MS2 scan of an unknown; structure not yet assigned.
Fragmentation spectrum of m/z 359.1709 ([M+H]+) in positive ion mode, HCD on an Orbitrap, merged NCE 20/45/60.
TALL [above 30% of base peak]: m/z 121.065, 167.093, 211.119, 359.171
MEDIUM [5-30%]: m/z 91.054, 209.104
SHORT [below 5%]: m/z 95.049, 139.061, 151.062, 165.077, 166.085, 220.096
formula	C18H22N4O4
groups	amide, methoxy, benzene ring, morpholine
smiles	COc1cccc(CC(=O)Nc2cnn(C)c(=O)c2N2CCOCC2)c1
